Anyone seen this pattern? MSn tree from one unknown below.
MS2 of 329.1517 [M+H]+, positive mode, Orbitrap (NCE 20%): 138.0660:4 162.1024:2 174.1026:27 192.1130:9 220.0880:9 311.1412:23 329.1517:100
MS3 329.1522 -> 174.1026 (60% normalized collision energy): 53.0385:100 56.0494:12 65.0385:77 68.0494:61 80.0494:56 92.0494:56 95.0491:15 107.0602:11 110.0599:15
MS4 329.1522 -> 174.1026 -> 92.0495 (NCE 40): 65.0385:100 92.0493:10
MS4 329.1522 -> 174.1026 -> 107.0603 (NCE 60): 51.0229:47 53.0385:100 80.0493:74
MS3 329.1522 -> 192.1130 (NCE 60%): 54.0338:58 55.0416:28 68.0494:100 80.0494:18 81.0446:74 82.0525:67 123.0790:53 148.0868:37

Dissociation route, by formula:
C16H18FN6O+ -(C6H6FN3O)-> C10H12N3+ -(C4H5N)-> C6H7N2+
C16H18FN6O+ -(C6H4FN3)-> C10H14N3O+
Question: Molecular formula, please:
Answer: C16H17FN6O
Question: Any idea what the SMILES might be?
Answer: N#Cc1cnc(NCC2CCC(c3nc(C4CC4)n[nH]3)O2)c(F)c1
